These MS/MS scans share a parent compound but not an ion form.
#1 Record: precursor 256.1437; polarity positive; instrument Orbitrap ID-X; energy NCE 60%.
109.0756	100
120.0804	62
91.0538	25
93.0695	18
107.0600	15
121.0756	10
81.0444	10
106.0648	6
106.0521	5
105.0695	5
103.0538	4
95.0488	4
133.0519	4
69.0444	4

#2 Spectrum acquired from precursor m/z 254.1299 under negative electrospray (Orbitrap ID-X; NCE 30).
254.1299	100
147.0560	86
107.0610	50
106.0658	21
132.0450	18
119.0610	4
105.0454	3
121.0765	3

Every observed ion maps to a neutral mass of 255.1364 from 256.1437 as [M+H]+, 255.1372 from 254.1299 as [M-H]-.
formula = C15H17N3O
fragments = from the [M+H]+ precursor, 120.0804 C8H10N+, 109.0756 C6H9N2+, 107.0600 C6H7N2+, 93.0695 C7H9+, 91.0538 C7H7+
smiles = Cc1ccccc1NC(=O)Cn1ccnc1C1CC1
